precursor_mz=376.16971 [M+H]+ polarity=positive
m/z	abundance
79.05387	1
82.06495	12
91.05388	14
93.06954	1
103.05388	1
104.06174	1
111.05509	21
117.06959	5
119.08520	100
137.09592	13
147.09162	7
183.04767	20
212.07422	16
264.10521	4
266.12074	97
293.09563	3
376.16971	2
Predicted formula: C19H25N3O3S. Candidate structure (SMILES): Cc1cnc(OC2CCN(S(=O)(=O)c3c(C)cc(C)cc3C)CC2)nc1. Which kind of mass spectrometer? Orbitrap ID-X. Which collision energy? stepped or merged NCE 15/20/60.
